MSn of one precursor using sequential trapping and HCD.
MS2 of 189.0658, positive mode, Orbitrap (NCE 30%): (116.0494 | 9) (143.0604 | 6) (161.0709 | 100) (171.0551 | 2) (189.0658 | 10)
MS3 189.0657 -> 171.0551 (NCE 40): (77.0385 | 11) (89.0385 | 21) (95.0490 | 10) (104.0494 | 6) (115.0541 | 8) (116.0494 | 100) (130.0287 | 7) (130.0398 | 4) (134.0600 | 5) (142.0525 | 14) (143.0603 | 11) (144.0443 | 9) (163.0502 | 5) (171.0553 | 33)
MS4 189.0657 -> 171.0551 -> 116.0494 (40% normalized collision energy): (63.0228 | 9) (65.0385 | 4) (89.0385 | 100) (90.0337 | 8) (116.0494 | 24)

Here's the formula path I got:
C10H9N2O2+ -(H2O)-> C10H7N2O+ -(C2HNO)-> C8H6N+
{"adduct": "[M+H]+", "formula": "C10H8N2O2", "smiles": "Nc1cc(C(=O)O)nc2ccccc12"}
